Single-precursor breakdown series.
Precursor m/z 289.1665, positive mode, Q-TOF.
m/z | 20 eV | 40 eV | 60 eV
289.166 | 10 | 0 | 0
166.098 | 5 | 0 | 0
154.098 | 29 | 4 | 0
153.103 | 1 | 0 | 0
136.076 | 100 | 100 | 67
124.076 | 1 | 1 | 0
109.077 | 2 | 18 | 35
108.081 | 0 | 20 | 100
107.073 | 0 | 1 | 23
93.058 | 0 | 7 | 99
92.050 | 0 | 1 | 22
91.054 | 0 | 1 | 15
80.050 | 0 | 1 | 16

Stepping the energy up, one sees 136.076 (C8H10NO+) lose its lead to 108.081 (C7H10N+).
Question: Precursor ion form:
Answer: [M+H]+
Question: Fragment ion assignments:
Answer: 154.098 C7H12N3O+; 136.076 C8H10NO+; 109.077 C6H9N2+; 108.081 C7H10N+; 107.073 C7H9N+; 93.058 C6H7N+; 92.050 C6H6N+; 80.050 C5H6N+
Question: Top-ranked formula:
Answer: C15H20N4O2
Question: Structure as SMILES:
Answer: Cc1cc(C)n(CC(=O)NCc2c(C)cc(C)[nH]c2=O)n1
